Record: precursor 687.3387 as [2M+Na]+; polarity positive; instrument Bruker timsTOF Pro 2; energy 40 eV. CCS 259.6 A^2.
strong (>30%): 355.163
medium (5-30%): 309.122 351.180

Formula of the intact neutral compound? C18H24N2O4
2D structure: CCOC(=O)c1[nH]c(C)c(C(=O)NC(C)CCc2ccco2)c1C
